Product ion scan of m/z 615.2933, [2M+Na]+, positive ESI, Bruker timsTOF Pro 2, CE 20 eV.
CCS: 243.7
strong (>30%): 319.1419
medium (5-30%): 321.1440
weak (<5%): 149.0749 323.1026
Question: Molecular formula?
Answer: C18H20N2O2
